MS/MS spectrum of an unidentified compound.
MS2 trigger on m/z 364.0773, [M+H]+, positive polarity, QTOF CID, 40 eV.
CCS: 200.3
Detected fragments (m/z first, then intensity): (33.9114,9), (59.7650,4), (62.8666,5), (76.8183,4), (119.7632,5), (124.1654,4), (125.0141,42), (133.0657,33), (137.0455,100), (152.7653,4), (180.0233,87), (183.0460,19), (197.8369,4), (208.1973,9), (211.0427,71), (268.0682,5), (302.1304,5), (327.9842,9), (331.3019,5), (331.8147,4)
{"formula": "C18H18ClNO3S", "smiles": "Cc1cc(S(C)(=O)=O)cc(C(=O)N2Cc3cccc(Cl)c3C2)c1C"}
